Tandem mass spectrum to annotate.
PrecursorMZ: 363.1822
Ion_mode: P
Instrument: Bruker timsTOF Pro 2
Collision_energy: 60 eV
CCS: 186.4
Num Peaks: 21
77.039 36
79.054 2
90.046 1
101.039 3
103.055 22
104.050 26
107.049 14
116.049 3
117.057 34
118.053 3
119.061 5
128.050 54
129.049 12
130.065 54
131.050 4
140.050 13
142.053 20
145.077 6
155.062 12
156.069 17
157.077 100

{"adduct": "[M+H]+", "diagnostic_ions": "77.039 = phenyl", "formula": "C21H22N4O2", "rdbe": "13", "smiles": "CN(Cc1cnn(-c2ccccc2)c1)C(=O)NCC1Cc2ccccc2O1"}
